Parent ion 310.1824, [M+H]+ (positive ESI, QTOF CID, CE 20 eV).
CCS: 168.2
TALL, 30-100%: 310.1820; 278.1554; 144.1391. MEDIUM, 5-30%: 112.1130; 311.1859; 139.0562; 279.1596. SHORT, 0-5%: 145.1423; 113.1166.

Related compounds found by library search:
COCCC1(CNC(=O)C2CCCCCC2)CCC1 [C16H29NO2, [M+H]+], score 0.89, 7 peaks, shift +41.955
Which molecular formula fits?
C17H24FNO3
Interpreted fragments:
278.1554 C16H21FNO2+; 144.1391 C8H18NO+; 112.1130 C7H14N+
Can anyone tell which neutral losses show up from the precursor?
CH4O (methanol) to 278.1554
Substructure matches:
amide, methoxy, benzene ring, aryl fluoride
Identify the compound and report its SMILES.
COCC1CCCCN(C(=O)Cc2cc(F)ccc2OC)C1
